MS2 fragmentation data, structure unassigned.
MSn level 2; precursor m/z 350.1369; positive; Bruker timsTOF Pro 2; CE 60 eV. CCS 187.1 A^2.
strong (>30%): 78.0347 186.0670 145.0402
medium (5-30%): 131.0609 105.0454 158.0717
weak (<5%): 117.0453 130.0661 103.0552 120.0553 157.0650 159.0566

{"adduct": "[M+H]+", "formula": "C17H15N7O2", "smiles": "Cc1ccc(-c2nnc(NC(=O)c3cnn(-c4ccccn4)c3C)[nH]2)o1"}
